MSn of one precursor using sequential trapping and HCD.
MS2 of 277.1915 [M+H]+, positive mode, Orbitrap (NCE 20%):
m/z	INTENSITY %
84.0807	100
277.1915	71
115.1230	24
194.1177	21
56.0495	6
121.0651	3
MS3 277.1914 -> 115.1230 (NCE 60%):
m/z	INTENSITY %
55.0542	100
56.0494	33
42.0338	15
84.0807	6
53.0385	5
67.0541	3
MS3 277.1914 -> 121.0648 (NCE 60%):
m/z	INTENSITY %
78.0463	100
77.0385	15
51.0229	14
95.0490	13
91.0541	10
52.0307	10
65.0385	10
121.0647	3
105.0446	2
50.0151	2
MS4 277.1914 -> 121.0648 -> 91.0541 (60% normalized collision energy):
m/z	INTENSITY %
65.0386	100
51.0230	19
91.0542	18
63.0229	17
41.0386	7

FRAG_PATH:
C16H25N2O2+ -(C10H10O2)-> C6H15N2+
C16H25N2O2+ -(C8H16N2O)-> C8H9O+ -(CH2O)-> C7H7+
Q: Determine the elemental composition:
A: C16H24N2O2
Q: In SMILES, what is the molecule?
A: COc1ccc(CCC(=O)N(C)C2CCNCC2)cc1
